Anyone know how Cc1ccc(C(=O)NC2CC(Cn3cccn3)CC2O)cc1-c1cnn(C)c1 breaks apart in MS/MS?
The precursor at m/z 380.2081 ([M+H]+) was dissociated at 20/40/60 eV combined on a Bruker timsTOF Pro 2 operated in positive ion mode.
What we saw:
m=199.088;h=100 = C12H11N2O+
m=362.198;h=44 = C21H24N5O+
m=380.209;h=29 = C21H26N5O2+
m=171.093;h=16 = C11H11N2+
m=144.082;h=13 = C10H10N+
m=156.069;h=12 = C10H8N2+
m=130.066;h=9 = C9H8N+
m=147.093;h=6 = C9H11N2+
m=312.172;h=5 = C18H22N3O2+
m=79.055;h=4 = C6H7+
m=154.066;h=4 = C11H8N+
